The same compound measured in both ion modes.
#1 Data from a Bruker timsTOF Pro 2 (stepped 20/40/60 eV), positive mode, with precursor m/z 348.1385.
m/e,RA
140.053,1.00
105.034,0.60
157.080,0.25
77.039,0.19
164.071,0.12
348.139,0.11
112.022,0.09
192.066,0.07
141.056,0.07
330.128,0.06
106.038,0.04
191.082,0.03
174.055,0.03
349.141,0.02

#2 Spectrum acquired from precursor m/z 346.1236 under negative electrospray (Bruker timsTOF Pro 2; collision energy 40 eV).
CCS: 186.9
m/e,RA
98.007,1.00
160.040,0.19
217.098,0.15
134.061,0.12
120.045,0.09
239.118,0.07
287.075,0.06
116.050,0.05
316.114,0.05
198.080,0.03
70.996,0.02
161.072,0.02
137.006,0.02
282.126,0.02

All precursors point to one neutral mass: 347.1312 from 348.1385 as [M+H]+, 347.1309 from 346.1236 as [M-H]-.
Formula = C17H21N3O3S
Fragments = from the [M-H]- precursor, 217.098 C12H13N2O2-; 160.040 C9H6NO2-; 134.061 C8H8NO-; 120.045 C7H6NO-; 98.007 C4H4NS-
Smiles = O=C(NC(CC)c1nc(C)cs1)C(CO)NC(=O)c1ccccc1
